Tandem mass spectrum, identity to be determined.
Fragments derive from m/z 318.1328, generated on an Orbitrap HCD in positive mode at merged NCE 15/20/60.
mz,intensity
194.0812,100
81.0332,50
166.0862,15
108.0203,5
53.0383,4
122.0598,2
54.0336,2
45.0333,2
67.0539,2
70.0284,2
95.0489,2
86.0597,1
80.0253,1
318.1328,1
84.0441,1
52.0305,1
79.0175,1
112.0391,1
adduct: [M+H]+
precursor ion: C17H20NO5+
fragments: 194.0812 C10H12NO3+; 166.0862 C9H12NO2+; 108.0203 C6H4O2+; 81.0332 C5H5O+; 53.0383 C4H5+
formula: C17H19NO5
rdbe: 9
name: 4-{5-[(2-methoxyphenoxy)methyl]-2-furoyl}morpholine
smiles: COc1ccccc1OCc1ccc(C(=O)N2CCOCC2)o1
